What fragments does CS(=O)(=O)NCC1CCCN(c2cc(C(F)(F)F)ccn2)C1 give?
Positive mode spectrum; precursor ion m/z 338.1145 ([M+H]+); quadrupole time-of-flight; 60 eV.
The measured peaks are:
S (over 30%): 146.022 [C6H3F3N+], 175.048 [C7H6F3N2+], 189.064 [C8H8F3N2+], 201.064 [C9H8F3N2+] | M (5 to 30%): 126.016 [C6H2F2N+], 148.038 [C6H5F3N+], 161.045, 162.051, 163.049 [C6H6F3N2+], 187.049 [C8H6F3N2+], 199.049, 200.056, 213.065 [C10H8F3N2+], 215.080 [C10H10F3N2+], 227.080 [C11H10F3N2+], 229.096 [C11H12F3N2+] | W (up to 5%): 79.055, 173.033 [C7H4F3N2+], 181.058, 241.095 [C12H12F3N2+]
